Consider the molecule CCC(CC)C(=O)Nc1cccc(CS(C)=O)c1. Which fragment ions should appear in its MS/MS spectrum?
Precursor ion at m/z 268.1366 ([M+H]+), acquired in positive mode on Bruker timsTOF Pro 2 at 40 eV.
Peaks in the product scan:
mz,intensity
106.066,100
91.055,29
119.086,19
79.055,19
204.139,17
108.081,16
105.070,16
134.061,15
